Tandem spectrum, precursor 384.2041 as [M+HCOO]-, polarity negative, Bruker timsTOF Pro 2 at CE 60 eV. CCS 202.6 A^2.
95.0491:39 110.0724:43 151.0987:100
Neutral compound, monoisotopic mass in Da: 339.2059
Molecular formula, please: C19H25N5O
Annotate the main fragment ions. 151.0987 C7H11N4-; 110.0724 C5H8N3-; 95.0491 C6H7O-
Proposed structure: C1CC(NC(=O)NCC2(C)Cc3ccccc3C2)Cn2nc(C)nc21
Name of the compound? 1-[(2-methyl-2,3-dihydro-1H-inden-2-yl)methyl]-3-{2-methyl-5H,6H,7H,8H-[1,2,4]triazolo[1,5-a]pyridin-6-yl}urea
